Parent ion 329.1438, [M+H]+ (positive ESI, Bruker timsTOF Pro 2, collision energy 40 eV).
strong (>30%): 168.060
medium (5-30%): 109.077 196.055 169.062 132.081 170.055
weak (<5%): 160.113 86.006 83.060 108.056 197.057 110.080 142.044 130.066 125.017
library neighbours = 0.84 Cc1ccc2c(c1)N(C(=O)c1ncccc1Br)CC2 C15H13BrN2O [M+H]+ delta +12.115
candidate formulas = C11H19F3N4O4 (+2.1 ppm), C17H20N4OS (+2.3 ppm), C13H28O5S2 (-3.9 ppm), C10H17FN10S (+7.0 ppm); 49 CHNOPSFCl formulas within 10 ppm
formula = C17H20N4OS
smiles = Cc1cc(N)nc(SC(C)C(=O)N2CCc3ccccc3C2)n1
